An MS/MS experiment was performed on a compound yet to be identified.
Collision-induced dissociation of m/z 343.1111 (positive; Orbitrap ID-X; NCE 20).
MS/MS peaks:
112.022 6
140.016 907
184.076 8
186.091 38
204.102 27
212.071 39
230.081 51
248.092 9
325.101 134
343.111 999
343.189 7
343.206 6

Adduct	[M+H]+
Formula	C18H18N2O3S
Smiles	Cc1nc(C)c(C(=O)N2CCCC3(C2)OC(=O)c2ccccc23)s1
